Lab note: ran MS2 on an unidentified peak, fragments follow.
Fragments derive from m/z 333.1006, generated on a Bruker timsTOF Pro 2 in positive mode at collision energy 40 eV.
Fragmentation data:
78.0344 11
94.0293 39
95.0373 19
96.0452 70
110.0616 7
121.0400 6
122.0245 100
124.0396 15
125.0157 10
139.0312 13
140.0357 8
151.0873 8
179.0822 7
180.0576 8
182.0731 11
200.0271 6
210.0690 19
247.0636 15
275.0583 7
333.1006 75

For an [M+H]+ ion, the uncharged species has mass 333.1006 - 1.0073 = 332.0933 Da.
formula_candidates=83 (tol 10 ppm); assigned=C17H17ClN2O3; error=+1.7 ppm; rdbe=10
Annotated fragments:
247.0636 C13H12ClN2O+, loss of C4H6O2
210.0690 C11H13ClNO+, loss of C6H5NO2
182.0731 C10H13ClN+, loss of C7H5NO3
139.0312 C8H8Cl+, loss of C9H10N2O3
124.0396 C6H6NO2+, loss of C11H12ClNO
122.0245 C6H4NO2+, loss of C11H14ClNO
96.0452 C5H6NO+, loss of C12H12ClNO2
94.0293 C5H4NO+, loss of C12H14ClNO2
78.0344 C5H4N+, loss of C12H14ClNO3
These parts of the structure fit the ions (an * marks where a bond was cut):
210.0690 *N1CC(c2ccccc2Cl)OCC1C
139.0312 *CC(*)c1ccccc1Cl
124.0396 *C(=O)c1cc[nH]c(=O)c1
122.0245 *C(=O)c1cc[nH]c(=O)c1
Result: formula C17H17ClN2O3, SMILES CC1COC(c2ccccc2Cl)CN1C(=O)c1cc[nH]c(=O)c1
